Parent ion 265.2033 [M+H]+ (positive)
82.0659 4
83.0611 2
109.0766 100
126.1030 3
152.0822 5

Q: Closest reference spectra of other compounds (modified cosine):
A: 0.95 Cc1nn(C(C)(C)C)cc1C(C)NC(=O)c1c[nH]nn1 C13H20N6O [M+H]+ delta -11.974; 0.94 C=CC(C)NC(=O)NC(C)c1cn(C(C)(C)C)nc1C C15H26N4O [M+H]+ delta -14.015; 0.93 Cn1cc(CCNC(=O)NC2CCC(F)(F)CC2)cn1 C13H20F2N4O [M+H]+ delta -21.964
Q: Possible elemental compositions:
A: C11H25FN4O2 (-0.5 ppm), C14H24N4O (+3.8 ppm), C13H28O5 (+8.9 ppm), C11H28N4OS (-8.9 ppm), C7H21FN10 (+9.7 ppm); 7 CHNOPSFCl formulas within 10 ppm
Q: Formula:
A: C14H24N4O
Q: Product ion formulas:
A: 152.0822 C7H10N3O+, 109.0766 C6H9N2+, 82.0659 C5H8N+
Q: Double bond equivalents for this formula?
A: 5
Q: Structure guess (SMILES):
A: Cn1cc(CCNC(=O)NC2CCCCCC2)cn1
Q: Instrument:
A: Bruker timsTOF Pro 2
Q: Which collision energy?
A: 40 eV
